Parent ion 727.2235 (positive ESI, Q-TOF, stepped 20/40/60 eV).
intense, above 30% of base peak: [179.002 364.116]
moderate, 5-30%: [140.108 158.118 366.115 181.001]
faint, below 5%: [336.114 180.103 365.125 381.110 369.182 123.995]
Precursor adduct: [2M+H]+. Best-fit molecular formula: C16H18ClN5O3. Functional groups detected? carboxylic acid; amide; benzene ring; piperidine; aryl chloride. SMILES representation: c1cc(C(=O)N2CCCCC2CCC(=O)O)c(Cl)cc1-n1cnnn1.
